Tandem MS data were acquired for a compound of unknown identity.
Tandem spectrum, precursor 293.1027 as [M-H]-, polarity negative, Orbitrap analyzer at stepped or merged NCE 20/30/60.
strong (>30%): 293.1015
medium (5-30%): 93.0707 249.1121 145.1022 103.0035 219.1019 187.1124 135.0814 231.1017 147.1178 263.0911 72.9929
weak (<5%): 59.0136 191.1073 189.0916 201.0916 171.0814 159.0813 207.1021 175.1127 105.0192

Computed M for [M-H]-: 293.1027 + 1.0073 = 294.1100
Neutral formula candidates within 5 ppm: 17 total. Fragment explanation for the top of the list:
C15H18O6 -1.2 ppm, 100%
C9H19N4O5P +2.3 ppm, 100%
C8H15FN6O5 +4.0 ppm, 100%
Candidate C15H18O6 preferred (-1.2 ppm, RDBE 7); candidates such as C9H19N4O5P achieve the same coverage only with more heteroatom kinds.
With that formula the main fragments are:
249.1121 C14H17O4-, loss of carbon dioxide (CO2)
231.1017 C14H15O3-, loss of CH2O3
219.1019 C13H15O3-, loss of C2H2O3
187.1124 C13H15O-, loss of C2H2O5
147.1178 C11H15-, loss of C4H2O6
145.1022 C11H13-, loss of C4H4O6
135.0814 C9H11O-, loss of C6H6O5
103.0035 C3H3O4-, loss of C12H14O2
93.0707 C7H9-, loss of C8H8O6
What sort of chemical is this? Terpene lactones
Identified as Pentalenolactone O (C15H18O6); SMILES: CC1=CC23C(COC(=O)C2(O)CO)C(C(=O)O)=CC3C1C
